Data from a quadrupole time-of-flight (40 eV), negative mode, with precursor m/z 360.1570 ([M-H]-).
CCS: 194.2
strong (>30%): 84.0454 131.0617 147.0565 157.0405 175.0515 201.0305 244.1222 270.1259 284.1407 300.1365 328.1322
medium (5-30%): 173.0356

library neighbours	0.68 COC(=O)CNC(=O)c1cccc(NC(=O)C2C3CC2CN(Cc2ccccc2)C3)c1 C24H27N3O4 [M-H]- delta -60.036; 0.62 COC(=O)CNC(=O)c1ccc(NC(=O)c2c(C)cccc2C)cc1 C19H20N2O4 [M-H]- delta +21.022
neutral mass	361.1638
candidate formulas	C18H23N3O5 (+1.4 ppm), C15H24FN3O6 (-1.8 ppm), C20H25FNO2P (+9.9 ppm); 65 CHNOPSFCl formulas within 10 ppm
formula	C18H23N3O5
smiles	CCC(C(=O)Nc1cccc(C(=O)NCC(=O)OC)c1)N1CCCC1=O
name	methyl 2-({3-[2-(2-oxopyrrolidin-1-yl)butanamido]phenyl}formamido)acetate
